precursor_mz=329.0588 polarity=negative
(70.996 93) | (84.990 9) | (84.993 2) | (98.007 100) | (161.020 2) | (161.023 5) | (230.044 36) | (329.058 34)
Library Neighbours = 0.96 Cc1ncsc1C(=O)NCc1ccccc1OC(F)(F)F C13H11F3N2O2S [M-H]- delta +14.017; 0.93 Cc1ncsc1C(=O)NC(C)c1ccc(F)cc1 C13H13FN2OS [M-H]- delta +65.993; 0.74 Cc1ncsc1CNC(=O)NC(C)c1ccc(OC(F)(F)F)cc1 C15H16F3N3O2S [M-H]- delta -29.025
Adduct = [M-H]-
Neutral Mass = 330.0650
Formula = C14H13F3N2O2S
Fragments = 230.044 C10H7F3NO2-, 98.007 C4H4NS-, 84.990 CF3O-
Smiles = Cc1ncsc1C(=O)NC(C)c1ccc(OC(F)(F)F)cc1
Instrument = Bruker timsTOF Pro 2
Collision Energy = 20/40/60 eV combined
Ccs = 173.8
